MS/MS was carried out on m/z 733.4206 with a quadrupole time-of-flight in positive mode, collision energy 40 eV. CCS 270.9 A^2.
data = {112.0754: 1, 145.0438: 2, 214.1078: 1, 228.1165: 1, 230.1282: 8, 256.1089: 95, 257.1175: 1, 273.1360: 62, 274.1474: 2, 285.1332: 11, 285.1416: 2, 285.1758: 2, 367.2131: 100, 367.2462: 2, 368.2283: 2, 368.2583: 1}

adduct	[2M+H]+
formula	C21H26N4O2
fragments	367.2131 C21H27N4O2+; 273.1360 C14H17N4O2+; 256.1089 C14H14N3O2+
smiles	c1(-c2noc(C3CCN(C(=O)NCCC4=CCCC4)CC3)n2)ccccc1
